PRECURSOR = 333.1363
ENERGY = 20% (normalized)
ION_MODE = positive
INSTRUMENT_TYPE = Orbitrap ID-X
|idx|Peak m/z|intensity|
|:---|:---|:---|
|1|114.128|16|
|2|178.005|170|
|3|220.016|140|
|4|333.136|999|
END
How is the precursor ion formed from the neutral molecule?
[M+H]+
Formula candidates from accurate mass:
C17H21N2O3P (+0.1 ppm), C18H21ClN2O2 (-0.4 ppm), C11H20F4N4OS (-1.1 ppm); 28 CHNOPSFCl formulas within 5 ppm
Formula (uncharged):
C18H21ClN2O2
Structure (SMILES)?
Cc1onc(-c2ccccc2Cl)c1C(=O)N1C(C)CCCC1C
Compound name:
1-{[3-(2-chlorophenyl)-5-methyl-4-isoxazolyl]carbonyl}-2,6-dimethylpiperidine
